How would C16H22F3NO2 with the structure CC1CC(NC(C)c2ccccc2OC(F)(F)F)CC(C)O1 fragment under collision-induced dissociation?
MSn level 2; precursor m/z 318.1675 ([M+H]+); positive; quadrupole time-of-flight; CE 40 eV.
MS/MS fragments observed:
| mz | int | Ion |
| --- | --- | --- |
| 189.0526 | 387 | C9H8F3O+ |
| 169.0464 | 82 | C9H7F2O+ |
| 149.0407 | 109 |  |
| 123.0612 | 291 |  |
| 103.0550 | 999 |  |
| 77.0388 | 111 | C6H5+ |
| 69.0702 | 63 | C5H9+ |
